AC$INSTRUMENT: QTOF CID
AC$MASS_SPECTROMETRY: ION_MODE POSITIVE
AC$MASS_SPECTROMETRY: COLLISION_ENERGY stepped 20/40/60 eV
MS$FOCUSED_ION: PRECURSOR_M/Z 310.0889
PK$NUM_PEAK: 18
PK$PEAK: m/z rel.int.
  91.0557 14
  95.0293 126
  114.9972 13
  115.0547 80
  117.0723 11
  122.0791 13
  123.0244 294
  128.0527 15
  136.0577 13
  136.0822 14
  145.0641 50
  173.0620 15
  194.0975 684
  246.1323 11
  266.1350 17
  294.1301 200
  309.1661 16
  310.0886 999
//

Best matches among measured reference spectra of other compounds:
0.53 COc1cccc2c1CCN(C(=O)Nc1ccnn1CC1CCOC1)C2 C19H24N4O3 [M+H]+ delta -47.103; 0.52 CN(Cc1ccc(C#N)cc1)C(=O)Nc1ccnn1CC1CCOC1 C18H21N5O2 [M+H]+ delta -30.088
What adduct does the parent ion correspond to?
[M+Na]+
Which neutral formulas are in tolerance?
C13H18FNO3S (+1.9 ppm), C8H14ClN9O (-4.5 ppm), C11H18ClN5S (+8.8 ppm), C13H15F2NO4 (+9.6 ppm); 28 CHNOPSFCl formulas within 10 ppm
Q: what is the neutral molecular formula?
C13H18FNO3S
Which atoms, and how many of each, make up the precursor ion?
C13H18FNNaO3S+
What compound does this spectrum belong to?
N-[1-(ethanesulfonyl)propan-2-yl]-3-fluoro-N-methylbenzamide
Translate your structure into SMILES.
CCS(=O)(=O)CC(C)N(C)C(=O)c1cccc(F)c1
